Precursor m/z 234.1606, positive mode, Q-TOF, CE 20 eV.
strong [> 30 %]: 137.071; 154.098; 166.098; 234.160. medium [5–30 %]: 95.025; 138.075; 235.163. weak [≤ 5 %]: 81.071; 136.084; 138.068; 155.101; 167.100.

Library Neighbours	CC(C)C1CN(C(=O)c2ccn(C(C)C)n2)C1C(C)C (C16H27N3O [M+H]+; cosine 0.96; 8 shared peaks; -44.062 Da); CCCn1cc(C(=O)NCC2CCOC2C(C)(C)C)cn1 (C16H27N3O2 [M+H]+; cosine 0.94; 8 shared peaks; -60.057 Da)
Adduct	[M+H-H2O]+
Neutral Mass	251.1634
Candidate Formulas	C13H21N3O2 (+2.0 ppm), C10H22FN3O3 (-2.5 ppm), C11H26NO3P (-4.5 ppm), C12H26ClNO2 (-5.2 ppm); 5 CHNOPSFCl formulas within 10 ppm
Formula	C13H21N3O2
Precursor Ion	C13H20N3O+
Smiles	CC(C)n1cnc(C(=O)NCC2CCCC2O)c1
